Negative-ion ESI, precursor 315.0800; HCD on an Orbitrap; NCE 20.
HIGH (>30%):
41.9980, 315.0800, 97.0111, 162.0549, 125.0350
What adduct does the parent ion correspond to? [M-H]-. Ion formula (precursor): C16H15N2O3S-. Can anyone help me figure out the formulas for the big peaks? 162.0549 C9H8NO2-, 97.0111 C5H5S-, 41.9980 CNO-. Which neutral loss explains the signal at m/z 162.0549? C7H7NOS. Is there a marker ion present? 41.9980 = cyanate. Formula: C16H16N2O3S. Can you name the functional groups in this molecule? amide; furan; thiophene. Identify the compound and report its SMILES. Cc1csc(C(=O)NCc2ccc(-c3c(C)noc3C)o2)c1.
